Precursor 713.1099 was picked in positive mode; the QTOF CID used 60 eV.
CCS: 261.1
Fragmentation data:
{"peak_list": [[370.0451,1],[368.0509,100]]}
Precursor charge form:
[2M+Na]+
neutral_monoisotopic_mass:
345.0606
Elemental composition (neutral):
C16H15N3O2S2
Total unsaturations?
11
